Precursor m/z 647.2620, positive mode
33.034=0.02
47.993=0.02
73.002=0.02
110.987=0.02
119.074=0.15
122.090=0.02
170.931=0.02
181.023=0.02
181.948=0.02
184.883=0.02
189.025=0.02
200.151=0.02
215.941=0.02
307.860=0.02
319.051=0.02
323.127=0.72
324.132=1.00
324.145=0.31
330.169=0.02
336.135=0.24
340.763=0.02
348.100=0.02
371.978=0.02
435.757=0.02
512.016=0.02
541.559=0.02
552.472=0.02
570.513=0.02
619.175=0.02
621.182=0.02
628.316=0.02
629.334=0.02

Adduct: [2M+H]+
Anyone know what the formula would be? C18H17N3O3
Label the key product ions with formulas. 119.074 C8H9N+
Can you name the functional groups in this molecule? lactam; aniline nitrogen; benzene ring
Canonical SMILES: O=C1COc2cc(NC3CCN(c4ccccc4)C3=O)ccc2N1
MS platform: Bruker timsTOF Pro 2
Which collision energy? 20 eV
Collision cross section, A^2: 253.3
